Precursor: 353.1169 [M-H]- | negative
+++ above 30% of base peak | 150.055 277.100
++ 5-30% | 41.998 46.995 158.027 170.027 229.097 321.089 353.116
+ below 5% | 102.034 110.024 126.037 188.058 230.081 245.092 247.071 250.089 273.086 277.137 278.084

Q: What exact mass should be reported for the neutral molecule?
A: 354.1249
Q: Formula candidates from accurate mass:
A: C9H17ClF2N10O (-0.5 ppm), C18H19N4O2P (-1.1 ppm), C16H22N2O5S (-2.2 ppm), C17H23O6P (+2.7 ppm), C16H19F5O3 (-3.6 ppm); 44 CHNOPSFCl formulas within 5 ppm
Q: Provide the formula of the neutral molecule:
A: C16H22N2O5S
Q: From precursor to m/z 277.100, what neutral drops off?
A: C2H4O3
Q: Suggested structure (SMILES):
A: O(C)c1ccc(C(=O)NCC(=O)NC(CCSC)C(=O)OC)cc1
Q: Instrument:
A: Orbitrap ID-X
Q: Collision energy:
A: NCE 20
